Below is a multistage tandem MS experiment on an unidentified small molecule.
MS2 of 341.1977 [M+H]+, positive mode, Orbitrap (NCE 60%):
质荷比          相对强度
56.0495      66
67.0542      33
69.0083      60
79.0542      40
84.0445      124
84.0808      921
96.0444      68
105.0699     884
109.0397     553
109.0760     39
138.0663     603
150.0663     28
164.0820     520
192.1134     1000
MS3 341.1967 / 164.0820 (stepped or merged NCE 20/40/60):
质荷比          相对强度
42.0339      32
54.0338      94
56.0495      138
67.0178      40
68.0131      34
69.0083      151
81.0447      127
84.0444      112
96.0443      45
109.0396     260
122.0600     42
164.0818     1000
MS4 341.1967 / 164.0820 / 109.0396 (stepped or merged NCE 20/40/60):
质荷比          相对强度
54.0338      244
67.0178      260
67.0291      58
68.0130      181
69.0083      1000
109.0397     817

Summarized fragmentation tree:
C19H25N4O2+, minus C11H15NO gives C8H10N3O+, minus C3H5N gives C5H5N2O+
FORMULA: C19H24N4O2
SMILES: c1cc(CC(=O)NC2CCCN(c3nc(C)cc(=O)[nH]3)C2)ccc1C
